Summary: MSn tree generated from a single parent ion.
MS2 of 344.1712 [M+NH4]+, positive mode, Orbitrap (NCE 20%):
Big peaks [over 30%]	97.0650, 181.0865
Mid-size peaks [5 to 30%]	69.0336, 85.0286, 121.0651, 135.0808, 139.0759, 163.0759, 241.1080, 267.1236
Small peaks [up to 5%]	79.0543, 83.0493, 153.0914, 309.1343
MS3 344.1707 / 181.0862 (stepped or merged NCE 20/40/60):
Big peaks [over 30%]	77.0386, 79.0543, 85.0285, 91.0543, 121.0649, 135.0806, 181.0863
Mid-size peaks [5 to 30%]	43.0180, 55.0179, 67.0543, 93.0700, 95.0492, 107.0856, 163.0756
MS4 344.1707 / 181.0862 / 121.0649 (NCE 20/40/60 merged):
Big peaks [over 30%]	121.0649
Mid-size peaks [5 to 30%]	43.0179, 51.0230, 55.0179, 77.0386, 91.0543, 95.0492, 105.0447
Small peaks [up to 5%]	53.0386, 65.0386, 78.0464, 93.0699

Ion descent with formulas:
C16H26NO7+, minus C6H13NO4 gives C10H13O3+, minus C2H4O2 gives C8H9O+
formula	C16H22O7
class	Tricarboxylic acids and derivatives
smiles	CC=CC(=O)OC1C=CC(O)C(OC(C)=O)CCC(=O)OC1C
